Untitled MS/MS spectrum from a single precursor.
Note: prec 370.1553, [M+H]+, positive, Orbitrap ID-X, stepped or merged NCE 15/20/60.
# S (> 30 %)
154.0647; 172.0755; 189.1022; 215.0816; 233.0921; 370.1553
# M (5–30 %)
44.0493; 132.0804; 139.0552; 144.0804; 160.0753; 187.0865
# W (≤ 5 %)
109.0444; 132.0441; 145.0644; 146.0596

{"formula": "C20H20FN3O3", "smiles": "COc1cc(F)cc(CNC(=O)N2CCC3(C2)C(=O)Nc2ccccc23)c1"}
